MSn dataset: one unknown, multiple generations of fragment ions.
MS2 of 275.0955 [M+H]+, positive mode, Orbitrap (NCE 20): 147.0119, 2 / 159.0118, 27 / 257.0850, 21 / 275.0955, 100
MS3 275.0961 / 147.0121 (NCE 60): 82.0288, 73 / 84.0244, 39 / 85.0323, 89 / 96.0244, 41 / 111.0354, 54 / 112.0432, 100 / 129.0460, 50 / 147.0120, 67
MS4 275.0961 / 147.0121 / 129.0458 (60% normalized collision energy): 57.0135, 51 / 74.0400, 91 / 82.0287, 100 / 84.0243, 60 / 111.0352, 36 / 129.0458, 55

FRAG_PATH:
C12H17ClFN2O2+, minus C7H12O2 gives C5H5ClFN2+
{"formula": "C12H16ClFN2O2", "smiles": "OC1(CCNc2c(F)cncc2Cl)CCOCC1"}
